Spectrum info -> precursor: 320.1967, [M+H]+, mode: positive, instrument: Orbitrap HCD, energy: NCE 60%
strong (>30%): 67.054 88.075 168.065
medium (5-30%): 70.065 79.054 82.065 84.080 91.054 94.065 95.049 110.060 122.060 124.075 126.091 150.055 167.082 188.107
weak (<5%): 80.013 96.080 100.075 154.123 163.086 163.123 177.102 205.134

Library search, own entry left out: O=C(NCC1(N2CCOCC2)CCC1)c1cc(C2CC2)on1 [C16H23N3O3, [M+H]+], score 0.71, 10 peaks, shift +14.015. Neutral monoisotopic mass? 319.1896. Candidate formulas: C17H25N3O3 (-0.5 ppm), C12H26ClN7O (+2.2 ppm), C10H25N9OS (-2.7 ppm), C11H26N7O2P (+2.7 ppm), C12H25F4N3O2 (+3.6 ppm); 9 CHNOPSFCl formulas within 5 ppm. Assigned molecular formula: C17H25N3O3. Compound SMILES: O=C(NCC1(N2CCOCC2)CCC1)c1noc2c1CCCC2. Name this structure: N-{[1-(morpholin-4-yl)cyclobutyl]methyl}-4,5,6,7-tetrahydro-1,2-benzoxazole-3-carboxamide.
